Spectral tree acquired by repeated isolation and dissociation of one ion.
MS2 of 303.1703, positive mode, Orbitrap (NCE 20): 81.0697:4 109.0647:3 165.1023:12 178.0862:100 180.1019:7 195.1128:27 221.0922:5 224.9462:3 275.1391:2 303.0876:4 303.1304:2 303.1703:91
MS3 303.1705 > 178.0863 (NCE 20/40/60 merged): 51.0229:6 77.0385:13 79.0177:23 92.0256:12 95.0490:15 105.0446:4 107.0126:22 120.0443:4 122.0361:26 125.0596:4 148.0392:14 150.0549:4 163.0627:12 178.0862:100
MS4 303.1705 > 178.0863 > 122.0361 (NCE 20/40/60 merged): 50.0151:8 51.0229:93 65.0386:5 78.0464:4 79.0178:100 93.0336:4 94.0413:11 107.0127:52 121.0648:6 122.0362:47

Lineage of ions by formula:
C17H23N2O3+ -(C7H11NO)-> C10H12NO2+ -(C3H6N)-> C7H6O2+
1. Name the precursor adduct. [M+H]+
2. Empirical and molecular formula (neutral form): C17H22N2O3
3. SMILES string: COc1ccc(C(C)=NNC(=O)C2CC23CCC3)c(OC)c1
